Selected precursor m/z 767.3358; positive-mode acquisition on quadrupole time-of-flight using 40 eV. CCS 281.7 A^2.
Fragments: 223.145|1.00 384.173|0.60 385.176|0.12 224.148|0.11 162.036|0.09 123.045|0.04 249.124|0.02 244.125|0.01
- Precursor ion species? [2M+H]+
- Any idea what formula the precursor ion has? C42H45F2N6O6+
- So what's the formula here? C21H22FN3O3
- Deduced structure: Cc1cc(C(=O)NC2CCN(C(=O)c3c[nH]c4cc(F)ccc34)CC2)c(C)o1
